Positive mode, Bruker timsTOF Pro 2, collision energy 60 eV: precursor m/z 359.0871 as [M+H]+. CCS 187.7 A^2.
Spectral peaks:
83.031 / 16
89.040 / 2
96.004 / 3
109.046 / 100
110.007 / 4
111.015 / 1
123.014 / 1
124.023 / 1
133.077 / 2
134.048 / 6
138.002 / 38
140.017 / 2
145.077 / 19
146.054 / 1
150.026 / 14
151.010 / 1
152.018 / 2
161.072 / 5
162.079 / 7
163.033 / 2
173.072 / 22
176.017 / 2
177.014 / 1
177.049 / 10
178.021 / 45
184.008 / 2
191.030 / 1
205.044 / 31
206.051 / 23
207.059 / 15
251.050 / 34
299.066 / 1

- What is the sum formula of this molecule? C18H15FN2O3S
- Enter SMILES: Cc1c(C(=O)OCc2ccccc2F)sc2nc3n(c(=O)c12)CCC3
